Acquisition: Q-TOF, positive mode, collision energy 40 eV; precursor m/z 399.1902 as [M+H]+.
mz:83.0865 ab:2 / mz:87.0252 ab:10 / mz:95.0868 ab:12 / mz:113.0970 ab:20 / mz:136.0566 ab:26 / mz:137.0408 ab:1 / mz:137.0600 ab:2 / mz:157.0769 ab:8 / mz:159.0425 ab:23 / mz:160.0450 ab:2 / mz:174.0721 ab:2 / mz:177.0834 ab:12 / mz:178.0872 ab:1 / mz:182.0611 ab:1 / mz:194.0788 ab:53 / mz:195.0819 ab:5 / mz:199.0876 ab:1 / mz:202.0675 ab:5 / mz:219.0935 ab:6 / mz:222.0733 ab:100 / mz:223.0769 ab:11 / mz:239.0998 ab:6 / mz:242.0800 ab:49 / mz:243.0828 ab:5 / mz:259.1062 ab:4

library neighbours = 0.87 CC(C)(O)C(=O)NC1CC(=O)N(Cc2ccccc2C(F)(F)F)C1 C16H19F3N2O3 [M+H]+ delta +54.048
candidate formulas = C20H25F3N2O3 (+3.0 ppm), C19H27FN2O6 (-6.0 ppm), C17H27ClF4N4 (-7.8 ppm); 97 CHNOPSFCl formulas within 10 ppm
formula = C20H25F3N2O3
precursor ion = C20H26F3N2O3+
fragments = 159.0425 C8H6F3+, 113.0970 C7H13O+, 95.0868 C7H11+
smiles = CCC1(C(=O)NC2CC(=O)N(Cc3ccccc3C(F)(F)F)C2)CCOCC1
